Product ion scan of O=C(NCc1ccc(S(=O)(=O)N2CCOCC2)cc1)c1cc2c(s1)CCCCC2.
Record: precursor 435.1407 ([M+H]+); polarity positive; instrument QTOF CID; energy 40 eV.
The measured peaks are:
# +++ above 30% of base peak
176.1076, 179.0529
# ++ 5-30%
86.0598, 153.0732, 181.0497, 284.1105, 300.1057
# + below 5%
89.0388, 91.0542, 97.0103, 151.0577, 435.1389
